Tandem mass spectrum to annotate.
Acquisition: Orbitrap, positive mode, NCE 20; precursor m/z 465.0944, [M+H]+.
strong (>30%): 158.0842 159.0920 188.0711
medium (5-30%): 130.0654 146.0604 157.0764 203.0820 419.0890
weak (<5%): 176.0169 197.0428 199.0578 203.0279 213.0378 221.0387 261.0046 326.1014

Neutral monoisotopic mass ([M+H]+): 465.0944 - 1.0073 = 464.0871 Da
Taking C24H20N2O4S2 from the 209 candidates at 5 ppm (+1.5 ppm error, RDBE 16).
Diagnostic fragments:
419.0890 C23H19N2O2S2+, loss of formic acid (or H2O + CO) (CH2O2)
203.0820 C11H11N2O2+, loss of C13H10O2S2
188.0711 C11H10NO2+, loss of C13H11NO2S2
159.0920 C10H11N2+, loss of C14H10O4S2; tryptophan immonium
158.0842 C10H10N2+, loss of C14H11O4S2
157.0764 C10H9N2+, loss of C14H12O4S2
130.0654 C9H8N+, loss of C15H13NO4S2; indolylmethyl (quinolinium)
Structural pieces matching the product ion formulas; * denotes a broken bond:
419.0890 *C(Cc1c[nH]c2ccccc12)NS(=O)(=O)c1ccc(C#Cc2ccc(C)cc2)s1
203.0820 *NC(Cc1c[nH]c2ccccc12)C(=O)O
188.0711 *C(Cc1c[nH]c2ccccc12)C(=O)O
159.0920 *NC(*)Cc1c[nH]c2ccccc12
Answer: C24H20N2O4S2, c12ccccc1c(CC(NS(=O)(=O)c1ccc(C#Cc3ccc(C)cc3)s1)C(=O)O)c[nH]2
